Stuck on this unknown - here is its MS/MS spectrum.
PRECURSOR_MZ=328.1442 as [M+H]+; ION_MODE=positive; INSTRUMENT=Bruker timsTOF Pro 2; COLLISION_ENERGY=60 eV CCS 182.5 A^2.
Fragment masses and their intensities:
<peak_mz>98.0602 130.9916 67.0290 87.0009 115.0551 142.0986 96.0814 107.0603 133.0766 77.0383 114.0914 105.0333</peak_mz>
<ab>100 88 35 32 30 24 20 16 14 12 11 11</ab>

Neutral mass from [M+H]+: 328.1442 - 1.0073 = 327.1369 Da.
Formula: C13H21N5O3S, +1.3 ppm, RDBE 6 (one of 42 candidates at 10 ppm).
Fragment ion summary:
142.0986 C6H12N3O+, loss of C7H10N2O2S
130.9916 C3H3N2O2S+, loss of C10H19N3O
107.0603 C6H7N2+, loss of C7H15N3O3S
87.0009 C2H3N2S+, loss of C11H19N3O3
67.0290 C3H3N2+, loss of C10H19N3O3S
Fragment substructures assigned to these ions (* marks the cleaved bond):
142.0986 *Nc1noc(C(C)(C)C)n1
130.9916 *n1cnc(S(*)(=O)=O)c1
67.0290 *c1cn(*)cn1
These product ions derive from CCC(C)n1cnc(S(=O)(=O)Nc2noc(C(C)(C)C)n2)c1, molecular formula C13H21N5O3S.
Because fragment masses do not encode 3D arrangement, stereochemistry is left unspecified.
